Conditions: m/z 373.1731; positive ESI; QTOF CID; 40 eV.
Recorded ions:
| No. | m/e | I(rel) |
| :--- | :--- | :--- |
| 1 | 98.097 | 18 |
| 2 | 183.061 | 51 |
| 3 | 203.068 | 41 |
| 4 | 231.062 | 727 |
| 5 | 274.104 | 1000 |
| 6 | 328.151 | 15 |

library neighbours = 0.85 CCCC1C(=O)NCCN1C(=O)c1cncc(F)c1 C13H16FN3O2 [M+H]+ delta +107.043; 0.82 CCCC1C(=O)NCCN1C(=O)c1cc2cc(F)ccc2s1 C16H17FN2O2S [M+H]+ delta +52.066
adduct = [M+H]+
formula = C21H22F2N2O2
smiles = N1CCN(C(=O)c2ccc(-c3ccc(F)cc3C)c(F)c2)C(C(C)C)C1=O
